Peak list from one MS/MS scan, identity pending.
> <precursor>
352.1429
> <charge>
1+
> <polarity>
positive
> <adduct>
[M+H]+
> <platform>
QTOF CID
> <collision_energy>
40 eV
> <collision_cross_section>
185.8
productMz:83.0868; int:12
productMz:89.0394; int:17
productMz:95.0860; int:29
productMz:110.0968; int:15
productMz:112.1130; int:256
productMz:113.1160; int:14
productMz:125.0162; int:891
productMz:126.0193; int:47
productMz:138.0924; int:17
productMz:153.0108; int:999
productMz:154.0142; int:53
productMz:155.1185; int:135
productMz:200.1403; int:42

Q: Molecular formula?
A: C17H22ClN3O3
Q: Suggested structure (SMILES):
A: O=C(NCC1CCCNCC1)C(=O)NC1COc2ccc(Cl)cc21
